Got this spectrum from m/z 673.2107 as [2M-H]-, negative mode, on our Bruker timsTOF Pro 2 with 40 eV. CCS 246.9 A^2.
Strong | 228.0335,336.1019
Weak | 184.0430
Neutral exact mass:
337.1096
Composition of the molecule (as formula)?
C15H19N3O4S
Substructure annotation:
carboxylic acid, sulfonamide, benzene ring, pyrazole
SMILES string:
CCc1cc(CNS(=O)(=O)c2cc(C(=O)O)cc(C)c2C)[nH]n1
Compound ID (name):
3-{[(3-ethyl-1H-pyrazol-5-yl)methyl]sulfamoyl}-4,5-dimethylbenzoic acid
